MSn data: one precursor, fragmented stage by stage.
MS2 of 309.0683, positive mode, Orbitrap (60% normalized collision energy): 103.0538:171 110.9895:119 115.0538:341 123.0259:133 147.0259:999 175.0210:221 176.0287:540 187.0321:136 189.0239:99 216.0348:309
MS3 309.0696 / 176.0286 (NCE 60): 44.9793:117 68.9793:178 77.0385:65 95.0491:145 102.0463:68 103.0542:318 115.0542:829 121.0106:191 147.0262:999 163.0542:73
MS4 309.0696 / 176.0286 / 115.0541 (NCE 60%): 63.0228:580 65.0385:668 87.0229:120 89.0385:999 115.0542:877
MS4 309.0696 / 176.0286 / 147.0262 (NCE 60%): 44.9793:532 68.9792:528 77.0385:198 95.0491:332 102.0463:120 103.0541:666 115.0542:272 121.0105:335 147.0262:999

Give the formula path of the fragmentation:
C17H13N2O2S+, minus C7H5N2O gives C10H8OS+, minus CHO gives C9H7S+
Which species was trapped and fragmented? [M+H-H2O]+. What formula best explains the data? C17H14N2O3S. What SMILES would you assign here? OC(CNc1nc2ccccc2o1)c1ccc(-c2ccco2)s1.
